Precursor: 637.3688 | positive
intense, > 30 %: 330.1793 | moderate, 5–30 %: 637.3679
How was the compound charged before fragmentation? [2M+Na]+
So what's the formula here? C16H25N3O3
Precursor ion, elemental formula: C32H50N6NaO6+
Main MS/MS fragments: 330.1793 C16H25N3NaO3+
Instrument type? Bruker timsTOF Pro 2
CE: 20 eV
Collision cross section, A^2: 268.5
